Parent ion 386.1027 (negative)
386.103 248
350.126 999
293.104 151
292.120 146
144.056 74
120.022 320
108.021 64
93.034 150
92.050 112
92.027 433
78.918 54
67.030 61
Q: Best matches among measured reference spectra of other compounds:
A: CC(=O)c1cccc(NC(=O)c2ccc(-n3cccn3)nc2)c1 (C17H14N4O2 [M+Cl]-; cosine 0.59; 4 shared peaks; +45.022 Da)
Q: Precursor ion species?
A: [M+Cl]-
Q: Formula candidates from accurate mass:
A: C17H25Cl2F2N (+0.2 ppm), C18H17N5O3 (+0.5 ppm), C10H21N7O5S (+2.3 ppm), C13H26ClF3NO2P (-2.5 ppm), C12H18N9O2P (+3.4 ppm); 32 CHNOPSFCl formulas within 5 ppm
Q: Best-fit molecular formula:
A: C18H17N5O3
Q: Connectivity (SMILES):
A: NC(=O)COc1ccc(C(=O)NCc2ccnc(-n3ccnc3)c2)cc1
Q: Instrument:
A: Orbitrap ID-X, MSn scans merged into one pseudo-MS2
Q: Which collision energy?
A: stepped or merged NCE 15/20/40/60
